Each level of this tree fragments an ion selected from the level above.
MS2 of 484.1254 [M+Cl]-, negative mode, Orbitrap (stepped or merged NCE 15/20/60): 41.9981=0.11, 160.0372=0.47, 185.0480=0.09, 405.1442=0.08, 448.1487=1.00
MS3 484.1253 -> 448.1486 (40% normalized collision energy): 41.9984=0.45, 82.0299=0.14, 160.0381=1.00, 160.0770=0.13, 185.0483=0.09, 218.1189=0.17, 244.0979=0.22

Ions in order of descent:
C22H22ClF3N3O4- -(ClH)-> C22H21F3N3O4-
Question: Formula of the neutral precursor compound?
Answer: C22H22F3N3O4
Question: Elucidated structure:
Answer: c1cccc(C(F)(F)F)c1NC(=O)C1=C(C)NC(=O)NC1c1ccc(OCCOC)cc1
